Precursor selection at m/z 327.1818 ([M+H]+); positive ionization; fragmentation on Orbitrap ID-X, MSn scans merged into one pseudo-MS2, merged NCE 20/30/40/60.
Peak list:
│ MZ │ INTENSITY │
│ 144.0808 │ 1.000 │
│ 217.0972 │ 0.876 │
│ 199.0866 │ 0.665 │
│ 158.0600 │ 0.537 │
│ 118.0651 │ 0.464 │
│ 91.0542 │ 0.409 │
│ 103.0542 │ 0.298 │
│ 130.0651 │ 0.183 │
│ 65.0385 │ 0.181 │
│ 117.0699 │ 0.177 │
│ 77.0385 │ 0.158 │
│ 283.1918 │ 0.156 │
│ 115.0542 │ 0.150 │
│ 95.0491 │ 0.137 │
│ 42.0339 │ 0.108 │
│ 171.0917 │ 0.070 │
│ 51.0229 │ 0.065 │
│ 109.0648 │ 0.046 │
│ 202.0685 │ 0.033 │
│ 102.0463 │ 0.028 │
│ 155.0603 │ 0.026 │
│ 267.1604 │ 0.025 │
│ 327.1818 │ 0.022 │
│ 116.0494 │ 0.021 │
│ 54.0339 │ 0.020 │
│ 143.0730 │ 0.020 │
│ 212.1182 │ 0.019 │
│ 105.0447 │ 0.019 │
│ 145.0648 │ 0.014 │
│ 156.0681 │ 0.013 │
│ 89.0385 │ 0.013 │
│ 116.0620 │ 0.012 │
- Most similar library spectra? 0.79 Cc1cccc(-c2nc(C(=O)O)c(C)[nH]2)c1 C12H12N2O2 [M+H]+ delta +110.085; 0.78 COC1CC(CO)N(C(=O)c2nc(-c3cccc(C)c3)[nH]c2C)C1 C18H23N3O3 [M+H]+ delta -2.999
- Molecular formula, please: C18H22N4O2
- Assign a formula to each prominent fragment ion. 283.1918 C17H23N4+; 199.0866 C12H11N2O+; 95.0491 C6H7O+; 91.0542 C7H7+; 77.0385 C6H5+
- IHD? 10
- 2D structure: Cc1cccc(-c2nc(C(=O)N3CC(=O)N(C)C(C)C3)c(C)[nH]2)c1
